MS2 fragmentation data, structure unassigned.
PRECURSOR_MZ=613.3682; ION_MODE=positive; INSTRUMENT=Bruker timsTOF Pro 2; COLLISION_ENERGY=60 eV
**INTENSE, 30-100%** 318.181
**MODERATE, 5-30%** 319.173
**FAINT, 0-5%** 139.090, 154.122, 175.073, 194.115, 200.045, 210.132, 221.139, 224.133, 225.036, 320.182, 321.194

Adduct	[2M+Na]+
Neutral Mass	295.1896
Precursor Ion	C30H50N6NaO6+
Formula	C15H25N3O3
Smiles	CC(C)CC1COCCN1C(=O)COCc1ccnn1C
